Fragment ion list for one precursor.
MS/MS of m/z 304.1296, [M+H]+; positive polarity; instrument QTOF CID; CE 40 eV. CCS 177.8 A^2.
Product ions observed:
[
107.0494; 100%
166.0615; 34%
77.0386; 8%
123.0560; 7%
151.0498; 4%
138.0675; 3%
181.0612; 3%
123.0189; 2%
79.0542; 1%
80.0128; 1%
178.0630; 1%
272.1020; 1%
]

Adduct [M+H]+ -> M = 304.1296 - 1.0073 = 303.1223 Da
Filtering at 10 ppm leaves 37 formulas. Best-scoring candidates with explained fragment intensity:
C15H17N3O4 +1.4 ppm, 100%
C12H18FN3O5 -2.4 ppm, 100%
C10H18ClN7O2 +4.2 ppm, 100%
C9H18N7O3P +4.8 ppm, 100%
Fragment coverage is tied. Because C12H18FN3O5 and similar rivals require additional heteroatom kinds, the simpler C15H17N3O4 is chosen (+1.4 ppm; RDBE 9).
Fragment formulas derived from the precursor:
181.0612 C8H9N2O3+, loss of C7H9NO
166.0615 C7H8N3O2+, loss of C8H10O2
151.0498 C7H7N2O2+, loss of C8H11NO2
138.0675 C6H8N3O+, loss of C9H10O3
123.0560 C6H7N2O+, loss of C9H11NO3
107.0494 C7H7O+, loss of C8H11N3O3; hydroxybenzyl
77.0386 C6H5+, loss of C9H13N3O4; phenyl
Each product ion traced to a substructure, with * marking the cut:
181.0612 *C(=O)c1ccc(=O)n(CCOC)n1
151.0498 *c1ccc(=O)n(CCOC)n1
123.0560 *CCn1nc(*)ccc1=O
107.0494 *Cc1ccc(O)cc1
The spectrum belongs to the C15H17N3O4 compound c1(C(=O)NCc2ccc(O)cc2)ccc(=O)n(CCOC)n1.
